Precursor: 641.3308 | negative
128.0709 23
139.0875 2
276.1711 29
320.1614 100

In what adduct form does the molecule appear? [2M-H]-. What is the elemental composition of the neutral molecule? C16H23N3O4. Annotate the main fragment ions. 320.1614 C16H22N3O4-; 276.1711 C15H22N3O2-; 128.0709 C6H10NO2-. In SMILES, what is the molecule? O=C(O)CC1CCCN1C(=O)CCc1nc(C2CCCC2)no1. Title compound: 2-{1-[3-(3-cyclopentyl-1,2,4-oxadiazol-5-yl)propanoyl]pyrrolidin-2-yl}acetic acid. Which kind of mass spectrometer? Bruker timsTOF Pro 2. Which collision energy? 20/40/60 eV combined. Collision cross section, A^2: 250.5.
